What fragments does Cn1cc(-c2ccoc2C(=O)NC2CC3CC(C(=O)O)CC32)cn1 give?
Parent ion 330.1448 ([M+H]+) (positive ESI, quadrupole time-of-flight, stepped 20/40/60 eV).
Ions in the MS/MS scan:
77.039	12	C6H5+
91.055	14	C7H7+
93.070	19	C7H9+
119.061	22	C7H7N2+
134.024	8	C7H4NO2+
147.056	4	C8H7N2O+
160.027	6	C8H4N2O2+
175.051	100	C9H7N2O2+
192.078	31	C9H10N3O2+
218.093	9	C11H12N3O2+
284.140	66	C16H18N3O2+
312.136	43	C17H18N3O3+
330.146	42	C17H20N3O4+
Ion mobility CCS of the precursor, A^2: 177.6
